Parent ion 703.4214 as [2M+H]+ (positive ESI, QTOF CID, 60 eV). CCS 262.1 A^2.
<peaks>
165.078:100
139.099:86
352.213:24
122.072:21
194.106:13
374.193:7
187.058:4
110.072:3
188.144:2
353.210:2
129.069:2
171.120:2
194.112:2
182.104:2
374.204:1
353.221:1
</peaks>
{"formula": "C20H25N5O", "precursor_ion": "C40H51N10O2+", "fragments": "352.213 C20H26N5O+; 165.078 C7H9N4O+; 139.099 C6H11N4+; 122.072 C6H8N3+", "smiles": "O=C(NCc1nnc2n1CCC2)N1CC2CCCCC21c1ccccc1"}
